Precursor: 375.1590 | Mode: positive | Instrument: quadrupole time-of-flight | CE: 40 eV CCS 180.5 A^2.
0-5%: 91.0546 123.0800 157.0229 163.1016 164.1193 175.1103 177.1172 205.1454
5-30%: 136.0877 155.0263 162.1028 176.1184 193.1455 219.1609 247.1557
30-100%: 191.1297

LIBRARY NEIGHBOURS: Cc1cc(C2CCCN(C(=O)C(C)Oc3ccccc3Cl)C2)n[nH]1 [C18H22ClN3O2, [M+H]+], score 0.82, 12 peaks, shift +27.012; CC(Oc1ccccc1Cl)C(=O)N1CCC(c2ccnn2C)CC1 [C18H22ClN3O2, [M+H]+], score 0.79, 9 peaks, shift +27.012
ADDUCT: [M+H]+
FORMULA: C19H23ClN4O2
PRECURSOR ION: C19H24ClN4O2+
SMILES: c1(Cl)ccccc1OC(C)C(=O)N1CCCC(c2n[nH]c(C3CC3)n2)C1
